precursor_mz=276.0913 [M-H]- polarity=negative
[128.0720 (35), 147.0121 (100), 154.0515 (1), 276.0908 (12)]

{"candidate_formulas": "C11H19NO5S (+0.7 ppm), C10H17FN3O3P (-2.1 ppm), C7H13ClFN9 (+7.0 ppm), C15H19NS2 (+9.7 ppm); 26 CHNOPSFCl formulas within 10 ppm", "formula": "C11H19NO5S", "fragments": "147.0121 C5H7O3S-, 128.0720 C6H10NO2-", "rdbe": "3", "smiles": "CC(C)S(=O)(=O)CC(=O)NC1(C(=O)O)CCCC1", "name": "1-[2-(propane-2-sulfonyl)acetamido]cyclopentane-1-carboxylic acid", "instrument": "Bruker timsTOF Pro 2", "collision_energy": "20 eV", "ccs": "164.2"}
